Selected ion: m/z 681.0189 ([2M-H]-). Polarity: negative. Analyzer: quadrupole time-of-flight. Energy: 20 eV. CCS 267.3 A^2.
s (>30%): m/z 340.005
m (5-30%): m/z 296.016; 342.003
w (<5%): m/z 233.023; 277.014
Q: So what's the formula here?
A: C14H12ClNO5S
Q: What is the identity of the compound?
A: 5-{[4-chloro-3-(methanesulfinylmethyl)phenyl]carbamoyl}furan-3-carboxylic acid
Q: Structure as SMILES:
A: o1cc(C(=O)O)cc1C(=O)Nc1ccc(Cl)c(CS(C)=O)c1
